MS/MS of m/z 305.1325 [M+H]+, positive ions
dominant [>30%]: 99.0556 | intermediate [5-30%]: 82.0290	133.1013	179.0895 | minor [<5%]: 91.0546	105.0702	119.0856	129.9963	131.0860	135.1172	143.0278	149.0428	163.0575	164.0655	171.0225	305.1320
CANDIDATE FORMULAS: C10H19F3N2O5 (+2.0 ppm), C16H20N2O2S (+2.2 ppm), C15H22ClFO3 (+3.5 ppm), C15H25ClO2S (-3.8 ppm); 42 CHNOPSFCl formulas within 10 ppm
FORMULA: C16H20N2O2S
RDBE: 8
GROUPS: amide, thioether, benzene ring
SMILES: c1(C)c(C)cc(C)c(C)c1SCC(=O)Nc1cc(C)no1
INSTRUMENT: Bruker timsTOF Pro 2
COLLISION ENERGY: 20/40/60 eV combined
CCS: 172.2
